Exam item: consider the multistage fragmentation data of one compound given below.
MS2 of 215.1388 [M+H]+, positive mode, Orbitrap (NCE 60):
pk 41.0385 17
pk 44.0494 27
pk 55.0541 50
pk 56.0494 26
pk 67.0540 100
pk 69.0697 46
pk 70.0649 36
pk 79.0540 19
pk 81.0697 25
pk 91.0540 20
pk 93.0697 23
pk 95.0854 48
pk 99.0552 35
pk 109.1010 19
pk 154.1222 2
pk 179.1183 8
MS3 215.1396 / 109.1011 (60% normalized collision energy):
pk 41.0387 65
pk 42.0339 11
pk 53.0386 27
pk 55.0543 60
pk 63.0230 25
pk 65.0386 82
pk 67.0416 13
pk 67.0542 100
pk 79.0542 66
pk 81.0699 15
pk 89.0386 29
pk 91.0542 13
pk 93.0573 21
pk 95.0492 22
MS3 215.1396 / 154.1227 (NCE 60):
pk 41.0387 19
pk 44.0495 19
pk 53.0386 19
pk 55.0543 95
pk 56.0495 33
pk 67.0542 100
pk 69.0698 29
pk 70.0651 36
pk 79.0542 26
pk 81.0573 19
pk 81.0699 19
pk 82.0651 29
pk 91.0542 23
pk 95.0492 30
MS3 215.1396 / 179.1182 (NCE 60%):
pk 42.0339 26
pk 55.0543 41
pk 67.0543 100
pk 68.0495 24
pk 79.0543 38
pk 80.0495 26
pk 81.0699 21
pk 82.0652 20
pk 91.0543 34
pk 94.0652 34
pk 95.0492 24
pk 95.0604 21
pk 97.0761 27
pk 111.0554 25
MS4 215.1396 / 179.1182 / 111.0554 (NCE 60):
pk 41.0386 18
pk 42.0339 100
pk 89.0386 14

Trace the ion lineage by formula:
C10H19N2O3+, minus C2H6N2O3 gives C8H13+
C10H19N2O3+, minus CH3NO2 gives C9H16NO+
C10H19N2O3+, minus H4O2 gives C10H15N2O+, minus C5H8 gives C5H7N2O+
Provide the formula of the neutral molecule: C10H18N2O3
Predicted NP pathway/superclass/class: Alkaloids / Histidine alkaloids
Canonical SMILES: CC1NC(=O)NC1CCCCCC(=O)O
Compound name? d-Desthiobiotin
What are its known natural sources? Escherichia coli
